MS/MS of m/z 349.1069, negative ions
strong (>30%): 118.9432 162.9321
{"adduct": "[M+Cl]-", "neutral_mass": "314.1379", "formula": "C16H18N4O3", "instrument": "Orbitrap ID-X", "collision_energy": "stepped or merged NCE 15/20/60"}
